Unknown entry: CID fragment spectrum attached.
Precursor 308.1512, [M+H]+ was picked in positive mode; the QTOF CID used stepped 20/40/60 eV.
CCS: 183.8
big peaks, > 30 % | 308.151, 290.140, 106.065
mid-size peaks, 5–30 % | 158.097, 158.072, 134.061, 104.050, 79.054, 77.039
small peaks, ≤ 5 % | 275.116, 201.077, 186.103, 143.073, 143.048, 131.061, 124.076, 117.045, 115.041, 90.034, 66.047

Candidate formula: C17H17N5O
Annotation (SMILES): n1cn(C)nc1-c1cccc(NC(=O)c2cc(CC)ccn2)c1
